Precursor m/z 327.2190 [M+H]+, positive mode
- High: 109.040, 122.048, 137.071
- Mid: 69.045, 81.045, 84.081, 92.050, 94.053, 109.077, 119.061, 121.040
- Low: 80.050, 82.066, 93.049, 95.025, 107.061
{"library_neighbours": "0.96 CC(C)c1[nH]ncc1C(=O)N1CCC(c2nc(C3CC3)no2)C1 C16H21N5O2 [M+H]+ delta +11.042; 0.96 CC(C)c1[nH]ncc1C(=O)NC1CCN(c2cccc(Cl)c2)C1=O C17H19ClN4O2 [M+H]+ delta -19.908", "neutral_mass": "326.2107", "candidate_formulas": "C19H26N4O (+3.3 ppm), C11H30N6O3S (+5.3 ppm), C18H30O5 (+7.4 ppm); 19 CHNOPSFCl formulas within 10 ppm", "formula": "C19H26N4O", "fragments": "137.071 C7H9N2O+; 122.048 C6H6N2O+; 121.040 C6H5N2O+; 119.061 C7H7N2+; 109.077 C6H9N2+", "diagnostic_ions": "84.081 = tetrahydropyridinium (piperidine type)", "groups": "amide, aniline nitrogen, benzene ring, piperidine, pyrazole", "smiles": "Cc1cccc(NC2CCN(C(=O)c3cn[nH]c3C(C)C)CC2)c1", "instrument": "Bruker timsTOF Pro 2", "collision_energy": "60 eV"}
